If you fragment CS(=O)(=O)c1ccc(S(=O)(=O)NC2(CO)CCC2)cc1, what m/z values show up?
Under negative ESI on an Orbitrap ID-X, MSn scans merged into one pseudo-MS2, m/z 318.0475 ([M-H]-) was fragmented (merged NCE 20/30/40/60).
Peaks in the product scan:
big peaks [>30%]: 92.0268, 108.0218, 155.9887, 171.0118
mid-size peaks [5-30%]: 63.9623 [O2S-], 154.0092 [C7H6O2S-], 155.0169 [C7H7O2S-], 318.0473 [C12H16NO5S2-]
